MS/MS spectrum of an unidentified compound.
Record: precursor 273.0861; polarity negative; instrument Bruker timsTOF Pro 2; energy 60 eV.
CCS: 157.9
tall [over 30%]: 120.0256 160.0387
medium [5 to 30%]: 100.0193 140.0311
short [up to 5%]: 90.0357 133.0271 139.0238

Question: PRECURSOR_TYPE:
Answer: [M-H]-
Question: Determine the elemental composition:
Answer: C12H13F3N2O2
Question: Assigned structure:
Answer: O=C(Nc1cccc(C(F)(F)F)c1)C1COCCN1
